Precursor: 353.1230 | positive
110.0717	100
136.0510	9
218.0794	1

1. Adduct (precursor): [M+H]+
2. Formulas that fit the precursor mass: C8H17ClF4N8O (+2.1 ppm), C16H15F3N4O2 (+2.9 ppm), C10H17F5N4O4 (-3.6 ppm), C16H21N2O5P (-8.8 ppm); 96 CHNOPSFCl formulas within 10 ppm
3. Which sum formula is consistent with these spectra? C16H15F3N4O2
4. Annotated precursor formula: C16H16F3N4O2+
5. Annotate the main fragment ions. 136.0510 C6H6N3O+, 110.0717 C5H8N3+
6. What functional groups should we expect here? urea; benzene ring; trifluoromethyl
7. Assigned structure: O(c1cccc(C2(NC(=O)Nc3ccnnc3C)CC2)c1)C(F)(F)F
8. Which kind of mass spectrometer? Bruker timsTOF Pro 2
9. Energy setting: 40 eV
10. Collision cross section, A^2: 174.7
